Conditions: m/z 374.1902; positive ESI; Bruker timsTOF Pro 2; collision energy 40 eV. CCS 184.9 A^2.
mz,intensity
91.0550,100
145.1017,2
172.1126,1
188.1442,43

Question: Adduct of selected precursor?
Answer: [M+H]+
Question: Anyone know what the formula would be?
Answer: C20H27N3O2S
Question: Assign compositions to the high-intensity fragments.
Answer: 188.1442 C13H18N+, 91.0550 C7H7+
Question: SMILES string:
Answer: Cc1ccncc1S(=O)(=O)N(C)C1CCN(Cc2ccccc2)C(C)C1
